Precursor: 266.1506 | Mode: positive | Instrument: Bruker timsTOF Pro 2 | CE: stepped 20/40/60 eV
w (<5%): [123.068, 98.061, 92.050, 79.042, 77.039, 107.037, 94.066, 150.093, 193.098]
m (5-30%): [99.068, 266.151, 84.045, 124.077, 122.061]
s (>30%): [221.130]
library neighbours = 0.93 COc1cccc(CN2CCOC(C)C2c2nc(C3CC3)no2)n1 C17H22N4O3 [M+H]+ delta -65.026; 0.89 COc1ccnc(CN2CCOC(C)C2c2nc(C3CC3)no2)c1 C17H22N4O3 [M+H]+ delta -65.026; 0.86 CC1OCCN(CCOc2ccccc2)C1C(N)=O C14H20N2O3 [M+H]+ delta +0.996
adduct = [M+H]+
candidate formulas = C13H19N3O3 (+2.6 ppm), C12H24ClNO3 (-4.3 ppm), C11H16FN7 (-6.8 ppm); 10 CHNOPSFCl formulas within 10 ppm
formula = C13H19N3O3
fragments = 221.130 C12H17N2O2+, 124.077 C7H10NO+, 123.068 C7H9NO+, 122.061 C7H8NO+, 99.068 C5H9NO+, 98.061 C5H8NO+, 84.045 C4H6NO+
smiles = COc1cccc(CN2CCOC(C)C2C(N)=O)n1
name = (2R,3S)-4-[(6-methoxypyridin-2-yl)methyl]-2-methylmorpholine-3-carboxamide
